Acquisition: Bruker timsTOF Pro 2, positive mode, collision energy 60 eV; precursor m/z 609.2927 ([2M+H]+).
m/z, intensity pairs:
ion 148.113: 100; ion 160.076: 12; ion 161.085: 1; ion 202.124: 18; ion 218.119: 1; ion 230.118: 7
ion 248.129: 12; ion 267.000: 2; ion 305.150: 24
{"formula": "C16H20N2O4", "fragments": "305.150 C16H21N2O4+, 248.129 C14H18NO3+, 230.118 C14H16NO2+, 202.124 C13H16NO+, 160.076 C10H10NO+, 148.113 C10H14N+", "groups": "carboxylic acid; amide; lactam; benzene ring", "smiles": "Cc1cc(C)c(N2CC(C(=O)NCC(=O)O)CC2=O)c(C)c1", "name": "2-{[5-oxo-1-(2,4,6-trimethylphenyl)pyrrolidin-3-yl]formamido}acetic acid"}
